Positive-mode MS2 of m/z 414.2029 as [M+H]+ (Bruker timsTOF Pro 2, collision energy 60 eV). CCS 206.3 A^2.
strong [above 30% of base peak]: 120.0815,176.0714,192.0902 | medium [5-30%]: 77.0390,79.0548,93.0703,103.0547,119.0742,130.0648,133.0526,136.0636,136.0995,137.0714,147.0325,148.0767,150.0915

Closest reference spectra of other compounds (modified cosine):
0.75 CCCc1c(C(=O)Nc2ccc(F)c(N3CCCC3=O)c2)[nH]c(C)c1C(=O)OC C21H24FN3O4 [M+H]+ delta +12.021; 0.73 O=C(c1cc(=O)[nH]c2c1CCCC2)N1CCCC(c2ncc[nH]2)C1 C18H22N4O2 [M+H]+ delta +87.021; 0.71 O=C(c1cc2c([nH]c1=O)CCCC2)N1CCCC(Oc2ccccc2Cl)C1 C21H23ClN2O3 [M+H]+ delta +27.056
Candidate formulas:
C22H27N3O5 (+1.3 ppm), C16H32ClN3O7 (+6.6 ppm), C18H23N9O3 (+7.8 ppm), C16H30F6NO2P (+9.2 ppm); 95 CHNOPSFCl formulas within 10 ppm
Provide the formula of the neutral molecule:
C22H27N3O5
Q: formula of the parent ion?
C22H28N3O5+
What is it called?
methyl 5-{[4-methoxy-3-(2-oxopyrrolidin-1-yl)phenyl]carbamoyl}-2-methyl-4-propyl-1H-pyrrole-3-carboxylate
Any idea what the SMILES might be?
CCCc1c(C(=O)Nc2ccc(OC)c(N3CCCC3=O)c2)[nH]c(C)c1C(=O)OC
